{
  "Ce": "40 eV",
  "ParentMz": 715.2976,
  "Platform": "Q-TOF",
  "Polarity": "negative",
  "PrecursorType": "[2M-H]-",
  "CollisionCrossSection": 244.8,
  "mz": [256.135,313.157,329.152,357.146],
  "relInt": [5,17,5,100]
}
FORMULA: C19H22N2O5
SMILES: CNC(=O)C1CCC(C(=O)O)N(C(=O)c2coc3cc(C)c(C)cc23)C1
